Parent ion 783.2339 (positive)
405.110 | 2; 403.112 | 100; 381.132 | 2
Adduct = [2M+Na]+
Formula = C18H24N2O3S2
Fragments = 403.112 C18H24N2NaO3S2+
Instrument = Bruker timsTOF Pro 2
Collision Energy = stepped 20/40/60 eV
Ccs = 276.4
